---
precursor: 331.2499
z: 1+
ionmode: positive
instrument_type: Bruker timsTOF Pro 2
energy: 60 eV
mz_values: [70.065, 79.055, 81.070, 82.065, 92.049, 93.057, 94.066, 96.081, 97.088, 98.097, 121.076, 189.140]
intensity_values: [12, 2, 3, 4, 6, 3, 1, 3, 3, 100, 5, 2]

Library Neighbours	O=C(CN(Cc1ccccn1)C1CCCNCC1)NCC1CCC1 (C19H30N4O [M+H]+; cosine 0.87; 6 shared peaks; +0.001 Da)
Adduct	[M+H]+
Candidate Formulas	C19H30N4O (+2.0 ppm), C9H28F2N10O (+3.2 ppm), C18H34O5 (+6.1 ppm); 10 CHNOPSFCl formulas within 10 ppm
Formula	C19H30N4O
Fragments	121.076 C7H9N2+; 98.097 C6H12N+; 96.081 C6H10N+; 93.057 C6H7N+; 92.049 C6H6N+; 82.065 C5H8N+; 70.065 C4H8N+
Smiles	CC1CN(Cc2ccccn2)CCC1NC(=O)C1(C)CCCCN1
